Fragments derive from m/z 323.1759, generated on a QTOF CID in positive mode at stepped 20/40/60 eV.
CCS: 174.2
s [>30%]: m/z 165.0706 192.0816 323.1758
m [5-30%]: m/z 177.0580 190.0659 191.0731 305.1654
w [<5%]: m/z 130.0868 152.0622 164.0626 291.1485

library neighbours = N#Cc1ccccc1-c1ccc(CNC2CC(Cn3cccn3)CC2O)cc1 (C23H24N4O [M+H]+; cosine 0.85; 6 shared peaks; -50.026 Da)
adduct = [M+H]+
formula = C20H22N2O2
fragments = 305.1654 C20H21N2O+, 192.0816 C14H10N+, 165.0706 C13H9+
smiles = COC1CC(CO)N(Cc2ccc(-c3ccccc3C#N)cc2)C1
